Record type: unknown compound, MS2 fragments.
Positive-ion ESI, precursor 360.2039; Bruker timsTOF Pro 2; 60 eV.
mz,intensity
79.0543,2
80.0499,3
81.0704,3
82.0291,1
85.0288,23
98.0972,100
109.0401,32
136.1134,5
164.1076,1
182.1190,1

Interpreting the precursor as [M+H]+ gives M = 360.2039 - 1.0073, i.e. 359.1966 Da.
Accurate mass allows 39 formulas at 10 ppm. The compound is C18H25N5O3 (+2.5 ppm, 9 rings plus double bonds).
Annotated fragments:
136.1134 C9H14N+, loss of C9H12N4O3
109.0401 C5H5N2O+, loss of C13H21N3O2
98.0972 C6H12N+, loss of C12H14N4O3
85.0288 C4H5O2+, loss of C14H21N5O
81.0704 C6H9+, loss of C12H17N5O3
Best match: 1-(2-ethoxycyclopropanecarbonyl)-2-[5-(1-methyl-1H-pyrazol-4-yl)-1,2,4-oxadiazol-3-yl]azepane (C18H25N5O3), SMILES CCOC1CC1C(=O)N1CCCCCC1c1noc(-c2cnn(C)c2)n1
